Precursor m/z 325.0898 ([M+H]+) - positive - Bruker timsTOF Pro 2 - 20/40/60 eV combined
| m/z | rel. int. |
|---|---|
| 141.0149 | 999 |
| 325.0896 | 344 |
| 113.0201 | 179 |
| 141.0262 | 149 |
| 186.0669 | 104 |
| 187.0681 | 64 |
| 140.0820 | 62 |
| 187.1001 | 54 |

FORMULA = C17H10F2N4O
SMILES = N#Cc1ccc(-n2nccc2NC(=O)c2ccc(F)cc2F)cc1
